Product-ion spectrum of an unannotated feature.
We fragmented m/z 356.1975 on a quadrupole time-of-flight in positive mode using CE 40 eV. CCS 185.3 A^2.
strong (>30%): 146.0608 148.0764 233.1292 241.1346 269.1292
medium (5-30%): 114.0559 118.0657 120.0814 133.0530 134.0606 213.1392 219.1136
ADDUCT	[M+H]+
PRECURSOR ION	C20H26N3O3+
FORMULA	C20H25N3O3
RDBE	10
SMILES	C1CCCc2onc(CNc3cccc(C(=O)N4CCOCC4)c3C)c21
